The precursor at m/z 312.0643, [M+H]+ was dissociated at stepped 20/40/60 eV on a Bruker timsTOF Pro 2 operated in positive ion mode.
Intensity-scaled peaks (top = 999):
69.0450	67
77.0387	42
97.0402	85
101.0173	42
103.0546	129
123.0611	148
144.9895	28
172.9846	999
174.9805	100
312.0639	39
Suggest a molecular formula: C13H14FN3OS2. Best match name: N-[2-(2-fluorophenyl)ethyl]-2-[(5-methyl-1,3,4-thiadiazol-2-yl)sulfanyl]acetamide. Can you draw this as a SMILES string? C(Sc1nnc(C)s1)C(=O)NCCc1ccccc1F.
